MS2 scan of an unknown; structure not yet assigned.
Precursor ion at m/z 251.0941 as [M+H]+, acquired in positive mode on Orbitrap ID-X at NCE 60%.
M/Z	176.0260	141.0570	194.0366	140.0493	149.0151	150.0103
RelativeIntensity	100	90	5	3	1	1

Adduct [M+H]+ -> M = 251.0941 - 1.0073 = 250.0868 Da
Of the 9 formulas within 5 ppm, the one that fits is C13H15ClN2O (-1.9 ppm, RDBE 7).
Here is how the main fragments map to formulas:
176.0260 C10H7ClN+, loss of C3H9NO
141.0570 C10H7N+, loss of C3H9ClNO
140.0493 C10H6N+, loss of C3H10ClNO
Pieces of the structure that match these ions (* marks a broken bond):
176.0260 *Cc1ccc(Cl)c2cccnc12
141.0570 *Cc1ccc(*)c2cccnc12
140.0493 *Cc1ccc(*)c2cccnc12
The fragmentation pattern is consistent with CC(O)CNCc1ccc(Cl)c2cccnc12, formula C13H15ClN2O.
Closely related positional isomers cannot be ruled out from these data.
